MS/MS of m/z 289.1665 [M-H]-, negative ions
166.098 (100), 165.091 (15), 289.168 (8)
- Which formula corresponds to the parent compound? C15H22N4O2
- Annotate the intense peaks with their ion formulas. 166.098 C8H12N3O-
- Suggested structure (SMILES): CCc1onc(C)c1CNc1nnc(CC2CCCC2)o1
- Record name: 5-(cyclopentylmethyl)-N-[(5-ethyl-3-methyl-1,2-oxazol-4-yl)methyl]-1,3,4-oxadiazol-2-amine
- MS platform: Bruker timsTOF Pro 2
- Which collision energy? stepped 20/40/60 eV
- Collision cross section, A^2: 178.3
